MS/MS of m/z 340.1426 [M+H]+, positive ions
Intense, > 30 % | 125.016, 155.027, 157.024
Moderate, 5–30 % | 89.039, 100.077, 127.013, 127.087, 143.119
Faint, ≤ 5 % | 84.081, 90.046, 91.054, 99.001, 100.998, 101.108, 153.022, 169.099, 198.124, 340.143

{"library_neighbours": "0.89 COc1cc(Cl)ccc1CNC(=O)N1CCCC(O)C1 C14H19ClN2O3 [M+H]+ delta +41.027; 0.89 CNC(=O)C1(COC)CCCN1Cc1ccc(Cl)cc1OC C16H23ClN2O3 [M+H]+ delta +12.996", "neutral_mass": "339.1350", "formula": "C16H22ClN3O3", "fragments": "155.027 C8H8ClO+; 143.119 C7H15N2O+; 127.087 C6H11N2O+; 125.016 C7H6Cl+; 101.108 C5H13N2+; 100.077 C5H10NO+; 99.001 C5H4Cl+; 89.039 C7H5+", "diagnostic_ions": "125.016 = chlorobenzyl; 91.054 = benzyl/tropylium", "smiles": "COc1cc(Cl)ccc1CNC(=O)N1CCCN(C(C)=O)CC1", "instrument": "Bruker timsTOF Pro 2", "collision_energy": "20/40/60 eV combined", "ccs": "171.1"}
